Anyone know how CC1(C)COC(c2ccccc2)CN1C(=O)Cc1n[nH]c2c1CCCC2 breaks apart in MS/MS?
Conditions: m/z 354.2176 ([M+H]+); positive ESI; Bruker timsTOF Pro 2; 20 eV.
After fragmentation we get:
m/z,相対強度,帰属
120.0820,3,C8H10N+
135.0925,8,C8H11N2+
163.0873,19,C9H11N2O+
192.1393,12,C12H18NO+
264.1502,2,C17H18N3+
265.1355,7,C17H17N2O+
282.1611,71,C17H20N3O+
354.2179,100,C21H28N3O2+
CCS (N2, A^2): 188.7
